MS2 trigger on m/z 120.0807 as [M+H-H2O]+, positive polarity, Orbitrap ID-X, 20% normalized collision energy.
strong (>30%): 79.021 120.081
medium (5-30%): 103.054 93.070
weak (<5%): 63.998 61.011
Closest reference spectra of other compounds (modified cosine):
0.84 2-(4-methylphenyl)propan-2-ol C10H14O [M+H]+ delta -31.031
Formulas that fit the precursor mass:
C8H11NO (-0.6 ppm)
Write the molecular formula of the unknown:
C8H11NO
Double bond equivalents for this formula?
4
Name:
2-Amino-1-phenylethanol
Tentative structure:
NCC(O)c1ccccc1
